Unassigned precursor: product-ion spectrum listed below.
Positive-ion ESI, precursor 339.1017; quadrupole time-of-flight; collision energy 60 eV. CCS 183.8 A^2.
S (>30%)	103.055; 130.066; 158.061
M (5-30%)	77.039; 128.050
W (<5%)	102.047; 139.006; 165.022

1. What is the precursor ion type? [M+H]+
2. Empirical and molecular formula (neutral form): C18H15ClN4O
3. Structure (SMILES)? Cn1cc(C(=O)NCc2cn3cc(Cl)ccc3n2)c2ccccc21
